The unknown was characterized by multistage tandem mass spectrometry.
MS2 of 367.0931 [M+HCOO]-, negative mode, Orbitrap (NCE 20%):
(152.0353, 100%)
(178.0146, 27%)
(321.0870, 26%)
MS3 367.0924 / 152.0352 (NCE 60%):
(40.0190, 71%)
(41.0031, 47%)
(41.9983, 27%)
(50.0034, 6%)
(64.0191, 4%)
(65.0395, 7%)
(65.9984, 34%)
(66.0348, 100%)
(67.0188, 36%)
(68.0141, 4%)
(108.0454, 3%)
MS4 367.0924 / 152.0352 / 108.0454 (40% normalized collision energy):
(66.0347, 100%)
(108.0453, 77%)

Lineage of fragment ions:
C19H15N2O6-, minus C12H9NO3 gives C7H6NO3-, minus CO2 gives C6H6NO-
formula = C18H14N2O4
name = FzM1.8
smiles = c1(NC(=O)Nc2cc(O)cc(C(=O)O)c2)ccc2ccccc2c1
